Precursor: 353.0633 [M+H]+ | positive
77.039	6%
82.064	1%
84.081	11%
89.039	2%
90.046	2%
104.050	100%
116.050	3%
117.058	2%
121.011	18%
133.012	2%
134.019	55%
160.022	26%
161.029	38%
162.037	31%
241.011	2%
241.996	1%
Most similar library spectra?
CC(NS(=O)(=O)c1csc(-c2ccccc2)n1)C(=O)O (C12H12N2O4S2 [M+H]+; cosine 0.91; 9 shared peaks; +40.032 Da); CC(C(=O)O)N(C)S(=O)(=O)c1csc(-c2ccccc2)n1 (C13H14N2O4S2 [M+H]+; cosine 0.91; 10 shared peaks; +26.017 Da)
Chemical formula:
C15H16N2O4S2
Hallmark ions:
84.081 = tetrahydropyridinium (piperidine type), 77.039 = phenyl
What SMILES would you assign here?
O=C(O)C1CCCCN1S(=O)(=O)c1csc(-c2ccccc2)n1
Library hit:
1-[(2-phenyl-1,3-thiazol-4-yl)sulfonyl]piperidine-2-carboxylic acid
Which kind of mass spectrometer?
Bruker timsTOF Pro 2
Which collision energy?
60 eV
Collision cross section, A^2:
176.0
